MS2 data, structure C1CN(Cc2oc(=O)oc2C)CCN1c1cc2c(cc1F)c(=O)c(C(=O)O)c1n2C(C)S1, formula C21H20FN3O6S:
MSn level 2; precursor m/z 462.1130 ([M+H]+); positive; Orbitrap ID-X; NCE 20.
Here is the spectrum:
104.1064 17
113.0228 22 C5H5O3+
186.0947 5
306.1068 9 C15H17FN3OS+
350.0962 20 C19H16N3O2S+
360.1352 6 C18H19FN3O4+
444.1022 9 C21H19FN3O5S+
462.1125 100 C21H21FN3O6S+
